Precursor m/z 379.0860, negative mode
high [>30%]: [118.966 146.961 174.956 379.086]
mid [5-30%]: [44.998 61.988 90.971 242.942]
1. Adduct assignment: [M+Cl]-
2. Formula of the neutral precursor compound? C18H17FN2O4
3. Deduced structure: O=C(NCc1ccc(F)cc1)NCC(O)c1ccc(-c2ccco2)o1
4. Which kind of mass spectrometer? Orbitrap ID-X, MSn scans merged into one pseudo-MS2
5. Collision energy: NCE 15/20/40/60 merged
